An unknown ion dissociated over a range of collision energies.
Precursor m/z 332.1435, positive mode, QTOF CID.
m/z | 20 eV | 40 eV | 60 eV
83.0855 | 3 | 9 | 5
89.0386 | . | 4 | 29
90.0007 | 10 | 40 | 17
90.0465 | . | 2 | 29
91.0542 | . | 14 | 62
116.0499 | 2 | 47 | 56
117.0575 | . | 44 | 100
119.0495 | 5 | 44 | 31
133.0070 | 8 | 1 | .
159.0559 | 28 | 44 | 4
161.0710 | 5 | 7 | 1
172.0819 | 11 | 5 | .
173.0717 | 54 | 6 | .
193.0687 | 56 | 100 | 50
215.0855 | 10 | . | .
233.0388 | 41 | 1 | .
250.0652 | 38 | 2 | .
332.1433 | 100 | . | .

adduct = [M+H]+
fragments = 250.0652 C11H12N3O2S+; 233.0388 C11H9N2O2S+; 159.0559 C9H7N2O+; 91.0542 C7H7+; 90.0465 C7H6+; 90.0007 C2H4NOS+; 89.0386 C7H5+
formula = C17H21N3O2S
smiles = Cc1ccccc1-c1nnc(SCC(=O)NC2CCCCC2)o1
name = N-cyclohexyl-2-{[5-(2-methylphenyl)-1,3,4-oxadiazol-2-yl]sulfanyl}acetamide
